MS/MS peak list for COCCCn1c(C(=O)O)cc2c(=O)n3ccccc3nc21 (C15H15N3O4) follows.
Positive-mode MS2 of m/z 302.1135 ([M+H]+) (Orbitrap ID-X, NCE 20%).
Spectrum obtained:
medium, 5-30% at m/z 226.0974 [C13H12N3O+] / 270.0873 [C14H12N3O3+] / 284.1029 [C15H14N3O3+].
large, >30% at m/z 302.1134 [C15H16N3O4+] / 258.1235 [C14H16N3O2+] / 252.0765 [C14H10N3O2+].
